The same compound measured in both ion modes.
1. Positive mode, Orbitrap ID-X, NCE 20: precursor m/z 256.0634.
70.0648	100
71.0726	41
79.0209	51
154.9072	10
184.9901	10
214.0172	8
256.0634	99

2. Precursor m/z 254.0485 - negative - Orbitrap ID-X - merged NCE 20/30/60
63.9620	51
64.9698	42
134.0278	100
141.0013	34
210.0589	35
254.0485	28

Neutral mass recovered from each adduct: 255.0561 from 256.0634 as [M+H]+; 255.0558 from 254.0485 as [M-H]-.
Candidate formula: C11H13NO4S
Main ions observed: from the [M-H]- precursor, 210.0589 C10H12NO2S-; 141.0013 C6H5O2S-; 134.0278 C4H8NO2S-; 64.9698 HO2S-; 63.9620 O2S-
Can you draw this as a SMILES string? O=C(O)c1cccc(S(=O)(=O)N2CCCC2)c1
